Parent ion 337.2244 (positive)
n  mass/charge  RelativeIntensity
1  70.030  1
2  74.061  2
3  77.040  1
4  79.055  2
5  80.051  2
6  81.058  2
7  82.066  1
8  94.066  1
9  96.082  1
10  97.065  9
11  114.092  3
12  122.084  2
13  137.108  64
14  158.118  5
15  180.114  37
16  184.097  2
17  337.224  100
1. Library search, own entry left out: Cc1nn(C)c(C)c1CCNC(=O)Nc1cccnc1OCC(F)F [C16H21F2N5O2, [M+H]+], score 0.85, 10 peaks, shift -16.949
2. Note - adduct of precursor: [M+H]+
3. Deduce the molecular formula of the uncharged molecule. C17H28N4O3
4. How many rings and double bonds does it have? 6
5. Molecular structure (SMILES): Cc1nn(C)c(C)c1CCNC(=O)N1CCOC2(CCCOC2)C1
6. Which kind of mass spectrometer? Bruker timsTOF Pro 2
7. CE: 20/40/60 eV combined
8. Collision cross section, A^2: 169.2
